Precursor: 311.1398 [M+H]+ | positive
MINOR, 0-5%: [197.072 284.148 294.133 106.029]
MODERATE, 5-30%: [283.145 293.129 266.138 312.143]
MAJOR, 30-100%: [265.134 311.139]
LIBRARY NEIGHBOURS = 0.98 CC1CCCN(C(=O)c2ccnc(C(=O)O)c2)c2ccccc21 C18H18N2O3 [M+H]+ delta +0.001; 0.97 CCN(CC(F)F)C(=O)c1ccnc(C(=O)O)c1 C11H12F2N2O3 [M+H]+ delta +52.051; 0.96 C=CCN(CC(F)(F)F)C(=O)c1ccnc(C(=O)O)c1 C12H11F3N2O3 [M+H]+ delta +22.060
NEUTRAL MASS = 310.1317
FORMULA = C18H18N2O3
FRAGMENTS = 293.129 C18H17N2O2+; 283.145 C17H19N2O2+; 265.134 C17H17N2O+; 197.072 C12H9N2O+
NEUTRAL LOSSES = H2O (water) to 293.129; CO (carbon monoxide) to 283.145; CH2O2 (formic acid (or H2O + CO)) to 265.134
RDBE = 11
GROUPS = carboxylic acid; amide; benzene ring; pyridine
SMILES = O=C(O)c1cc(C(=O)N(CC2CCC2)c2ccccc2)ccn1
NAME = 4-[(cyclobutylmethyl)(phenyl)carbamoyl]pyridine-2-carboxylic acid
INSTRUMENT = Bruker timsTOF Pro 2
COLLISION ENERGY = 20 eV
CCS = 176.6
